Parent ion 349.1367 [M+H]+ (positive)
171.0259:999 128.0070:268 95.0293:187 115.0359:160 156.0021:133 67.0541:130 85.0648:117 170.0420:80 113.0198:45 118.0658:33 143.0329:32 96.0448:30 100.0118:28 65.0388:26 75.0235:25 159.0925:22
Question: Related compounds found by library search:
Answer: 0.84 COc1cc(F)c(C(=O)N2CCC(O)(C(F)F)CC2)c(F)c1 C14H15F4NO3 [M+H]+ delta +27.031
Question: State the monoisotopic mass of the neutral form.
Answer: 348.1285
Question: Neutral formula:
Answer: C18H18F2N2O3
Question: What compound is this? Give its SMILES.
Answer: O(C)c1cc(F)c(C(=O)N(CC2CCCO2)c2ccncc2)c(F)c1
Question: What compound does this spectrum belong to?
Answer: 2,6-difluoro-4-methoxy-N-[(oxolan-2-yl)methyl]-N-(pyridin-4-yl)benzamide
Question: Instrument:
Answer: Bruker timsTOF Pro 2
Question: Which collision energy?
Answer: 60 eV
Question: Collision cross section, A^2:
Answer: 179.3
